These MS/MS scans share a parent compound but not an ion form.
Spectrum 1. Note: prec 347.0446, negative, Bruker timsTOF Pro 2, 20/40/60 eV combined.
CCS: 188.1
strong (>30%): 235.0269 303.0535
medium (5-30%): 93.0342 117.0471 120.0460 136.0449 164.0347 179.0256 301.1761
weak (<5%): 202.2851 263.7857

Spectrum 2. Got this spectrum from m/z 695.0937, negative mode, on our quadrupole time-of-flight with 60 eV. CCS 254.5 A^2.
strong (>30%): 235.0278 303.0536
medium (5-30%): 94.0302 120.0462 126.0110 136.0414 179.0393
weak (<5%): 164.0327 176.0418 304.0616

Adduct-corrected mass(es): 348.0519 from 347.0446 as [M-H]-, 348.0505 from 695.0937 as [2M-H]-.
Formula: C16H13ClN2O5
Fragments: from the [M-H]- precursor, 303.0535 C15H12ClN2O3-, 235.0269 C11H8ClN2O2-, 164.0347 C8H6NO3-, 120.0460 C7H6NO-
Smiles: O=C(O)c1ccc(C(=O)NC2CCN(c3ccccc3Cl)C2=O)o1
